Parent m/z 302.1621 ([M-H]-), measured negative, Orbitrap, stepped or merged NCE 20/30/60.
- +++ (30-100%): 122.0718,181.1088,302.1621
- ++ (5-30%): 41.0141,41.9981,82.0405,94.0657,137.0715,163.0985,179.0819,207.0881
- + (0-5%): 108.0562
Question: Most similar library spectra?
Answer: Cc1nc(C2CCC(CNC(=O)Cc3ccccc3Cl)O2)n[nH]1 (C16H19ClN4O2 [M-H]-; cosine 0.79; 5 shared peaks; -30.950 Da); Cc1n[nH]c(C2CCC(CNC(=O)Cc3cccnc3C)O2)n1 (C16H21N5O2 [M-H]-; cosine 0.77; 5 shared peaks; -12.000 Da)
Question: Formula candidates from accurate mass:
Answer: C15H21N5O2 (-0.5 ppm), C15H29NOS2 (+1.1 ppm), C12H25ClF3N3 (+1.5 ppm), C10H24F3N5S (-3.5 ppm), C12H22FN5O3 (-4.3 ppm); 9 CHNOPSFCl formulas within 5 ppm
Question: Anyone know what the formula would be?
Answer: C15H21N5O2
Question: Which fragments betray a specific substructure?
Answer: 41.9981 = cyanate
Question: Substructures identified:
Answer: amide
Question: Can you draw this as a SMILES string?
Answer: Cc1cc(C)c(C(=O)NCC2CCC(c3n[nH]c(C)n3)O2)[nH]1
Question: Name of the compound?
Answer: 3,5-dimethyl-N-{[(2R,5S)-5-(3-methyl-1H-1,2,4-triazol-5-yl)oxolan-2-yl]methyl}-1H-pyrrole-2-carboxamide
